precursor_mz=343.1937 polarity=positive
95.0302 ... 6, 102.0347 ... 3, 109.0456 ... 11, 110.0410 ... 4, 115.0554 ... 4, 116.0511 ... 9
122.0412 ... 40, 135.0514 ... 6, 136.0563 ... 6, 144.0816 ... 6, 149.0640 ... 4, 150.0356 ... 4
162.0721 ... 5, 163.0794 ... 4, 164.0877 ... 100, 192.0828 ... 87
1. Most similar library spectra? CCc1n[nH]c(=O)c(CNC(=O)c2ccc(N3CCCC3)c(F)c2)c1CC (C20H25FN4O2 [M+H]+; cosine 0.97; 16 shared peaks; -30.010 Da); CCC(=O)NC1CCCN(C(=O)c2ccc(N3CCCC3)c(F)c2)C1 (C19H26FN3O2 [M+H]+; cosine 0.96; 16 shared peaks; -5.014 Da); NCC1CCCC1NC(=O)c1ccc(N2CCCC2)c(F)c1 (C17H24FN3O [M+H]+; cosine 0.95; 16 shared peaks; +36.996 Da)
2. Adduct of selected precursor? [M+H]+
3. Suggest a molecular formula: C19H23FN4O
4. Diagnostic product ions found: 109.0456 = fluorobenzyl
5. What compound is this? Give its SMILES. C1CCC(NC(=O)c2ccc(N3CCCC3)c(F)c2)C1n1ccnc1
6. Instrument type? Bruker timsTOF Pro 2
7. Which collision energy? 60 eV
8. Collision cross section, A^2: 188.2
